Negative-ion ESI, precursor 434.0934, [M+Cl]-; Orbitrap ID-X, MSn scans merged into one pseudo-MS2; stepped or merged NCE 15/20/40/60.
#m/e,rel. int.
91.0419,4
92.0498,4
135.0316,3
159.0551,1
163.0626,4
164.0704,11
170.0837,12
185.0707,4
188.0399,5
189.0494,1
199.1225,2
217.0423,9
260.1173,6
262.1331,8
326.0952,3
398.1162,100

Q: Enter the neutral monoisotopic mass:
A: 399.1253
Q: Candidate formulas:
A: C10H19F2N9O4S (-2.2 ppm), C14H26ClN3O6S (+2.3 ppm), C20H21N3O4S (-3.2 ppm); 75 CHNOPSFCl formulas within 5 ppm
Q: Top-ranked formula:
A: C20H21N3O4S
Q: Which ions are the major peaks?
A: 398.1162 C20H20N3O4S-; 164.0704 C9H10NO2-; 163.0626 C9H9NO2-; 92.0498 C6H6N-; 91.0419 C6H5N-
Q: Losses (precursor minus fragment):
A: ClH (hydrogen chloride) to 398.1162
Q: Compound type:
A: Azoles / Pyrazoles
Q: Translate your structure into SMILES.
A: CCOC(=O)c1cccc(NS(=O)(=O)c2cc(-c3cc(C)[nH]n3)ccc2C)c1
Q: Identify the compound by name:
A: ETHYL 3-[2-METHYL-5-(3-METHYL-1H-PYRAZOL-5-YL)BENZENESULFONAMIDO]BENZOATE
